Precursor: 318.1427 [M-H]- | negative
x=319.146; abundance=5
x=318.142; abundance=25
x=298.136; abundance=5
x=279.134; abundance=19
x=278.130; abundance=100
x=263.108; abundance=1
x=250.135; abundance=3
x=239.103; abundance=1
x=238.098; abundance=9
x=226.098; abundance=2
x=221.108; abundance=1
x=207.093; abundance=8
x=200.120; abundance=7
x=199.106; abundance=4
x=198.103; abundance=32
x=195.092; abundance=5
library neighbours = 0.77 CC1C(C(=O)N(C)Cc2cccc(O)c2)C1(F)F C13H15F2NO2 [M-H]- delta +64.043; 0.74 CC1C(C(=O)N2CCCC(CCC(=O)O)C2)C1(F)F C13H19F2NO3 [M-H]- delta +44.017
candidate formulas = C17H19F2N3O (+1.1 ppm), C15H24F2NO2P (-4.1 ppm), C10H22N7O3P (-6.9 ppm), C12H25F3NO3P (-7.6 ppm); 31 CHNOPSFCl formulas within 10 ppm
formula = C17H19F2N3O
precursor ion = C17H18F2N3O-
fragments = 278.130 C17H16N3O-, 238.098 C14H12N3O-, 198.103 C12H12N3-
groups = amide; benzene ring; piperidine; imidazole
smiles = CC1C(C(=O)N2CCCCC2c2nc3ccccc3[nH]2)C1(F)F
instrument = Bruker timsTOF Pro 2
collision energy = 20 eV
ccs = 175.6
